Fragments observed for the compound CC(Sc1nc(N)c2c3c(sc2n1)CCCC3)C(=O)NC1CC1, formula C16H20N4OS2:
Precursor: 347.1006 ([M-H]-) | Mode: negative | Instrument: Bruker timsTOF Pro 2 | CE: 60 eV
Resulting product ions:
strong (>30%): 150.038
medium (5-30%): 81.045 108.046 174.013 [C8H4N3S-]
weak (<5%): 86.991 [C3H3OS-] 122.007 149.017 176.036 177.046 202.041 202.046 [C10H8N3S-]
CCS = 183.9
